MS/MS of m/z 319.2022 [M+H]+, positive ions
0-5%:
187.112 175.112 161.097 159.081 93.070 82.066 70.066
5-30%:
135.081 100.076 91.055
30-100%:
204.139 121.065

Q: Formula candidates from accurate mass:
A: C18H26N2O3 (+1.8 ppm), C16H28F2N2S (+2.5 ppm), C8H24F2N8O3 (+3.1 ppm), C17H31ClO3 (-3.9 ppm), C12H27N6O2P (+5.1 ppm); 17 CHNOPSFCl formulas within 10 ppm
Q: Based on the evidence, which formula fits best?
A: C18H26N2O3
Q: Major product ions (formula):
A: 204.139 C13H18NO+; 121.065 C8H9O+; 91.055 C7H7+
Q: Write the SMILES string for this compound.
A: c1cccc(OC)c1CC1CCCN1CC(=O)N1CCOCC1
Q: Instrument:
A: Bruker timsTOF Pro 2
Q: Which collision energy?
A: 40 eV
Q: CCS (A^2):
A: 173.3
